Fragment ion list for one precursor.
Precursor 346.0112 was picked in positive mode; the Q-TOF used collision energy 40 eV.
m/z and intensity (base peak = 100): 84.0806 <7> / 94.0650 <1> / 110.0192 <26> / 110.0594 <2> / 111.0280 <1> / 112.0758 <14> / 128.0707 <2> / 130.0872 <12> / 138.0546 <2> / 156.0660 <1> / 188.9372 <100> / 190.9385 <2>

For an [M+H]+ ion, the uncharged species has mass 346.0112 - 1.0073 = 345.0039 Da.
Elemental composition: C13H16BrNO3S, +1.4 ppm, RDBE 6.
Fragment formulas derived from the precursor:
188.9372 C6H6BrS+, loss of C7H11NO3
130.0872 C6H12NO2+, loss of C7H5BrOS
112.0758 C6H10NO+, loss of C7H7BrO2S
110.0192 C6H6S+, loss of C7H11BrNO3
84.0806 C5H10N+, loss of C8H7BrO3S; tetrahydropyridinium (piperidine type)
Fragment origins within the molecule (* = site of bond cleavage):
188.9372 *C(C)c1ccc(Br)s1
130.0872 *N1CCC(C(=O)O)CC1
110.0192 *c1ccc(C(*)C)s1
84.0806 *C1CCN(*)CC1
Matched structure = 1-[2-(5-bromothiophen-2-yl)propanoyl]piperidine-4-carboxylic acid, C13H16BrNO3S, CC(C(=O)N1CCC(C(=O)O)CC1)c1ccc(Br)s1
